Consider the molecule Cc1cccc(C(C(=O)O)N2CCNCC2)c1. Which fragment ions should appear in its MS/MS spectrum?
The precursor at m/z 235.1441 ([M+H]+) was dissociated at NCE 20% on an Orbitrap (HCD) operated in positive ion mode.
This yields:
>30%: 87.0915 [C4H11N2+]; 149.0596 [C9H9O2+]; 189.1386 [C12H17N2+]; 235.1440 [C13H19N2O2+]
5-30%: 85.0758 [C4H9N2+]
<5%: 86.0837 [C4H10N2+]; 121.0647 [C8H9O+]
